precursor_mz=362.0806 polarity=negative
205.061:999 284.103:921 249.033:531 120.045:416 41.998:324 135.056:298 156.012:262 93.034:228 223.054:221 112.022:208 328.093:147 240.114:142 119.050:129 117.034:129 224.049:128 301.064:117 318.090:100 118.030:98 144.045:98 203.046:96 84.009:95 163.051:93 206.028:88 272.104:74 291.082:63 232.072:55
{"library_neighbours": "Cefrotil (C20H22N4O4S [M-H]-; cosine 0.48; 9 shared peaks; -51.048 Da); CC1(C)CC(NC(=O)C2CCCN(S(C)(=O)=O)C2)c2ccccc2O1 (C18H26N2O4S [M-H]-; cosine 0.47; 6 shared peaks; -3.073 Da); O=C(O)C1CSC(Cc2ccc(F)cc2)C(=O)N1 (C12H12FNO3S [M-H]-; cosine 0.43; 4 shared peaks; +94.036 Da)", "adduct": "[M-H]-", "formula": "C16H17N3O5S", "class": "Organoheterocyclic compounds > Lactams > Beta lactams", "smiles": "CC1=C(C(=O)O)N2C(=O)C(NC(=O)C(N)c3ccc(O)cc3)C2SC1", "name": "cefadroxil", "instrument": "Orbitrap ID-X", "collision_energy": "NCE 15/20/60 merged"}
